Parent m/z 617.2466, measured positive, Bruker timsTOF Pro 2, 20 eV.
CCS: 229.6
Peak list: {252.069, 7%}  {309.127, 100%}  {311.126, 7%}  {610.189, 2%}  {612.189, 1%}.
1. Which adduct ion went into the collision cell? [2M+H]+
2. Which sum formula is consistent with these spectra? C15H20N2O3S
3. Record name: N-cyclopropyl-4-[(N-cyclopropylmethanesulfonamido)methyl]benzamide
4. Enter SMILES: CS(=O)(=O)N(Cc1ccc(C(=O)NC2CC2)cc1)C1CC1
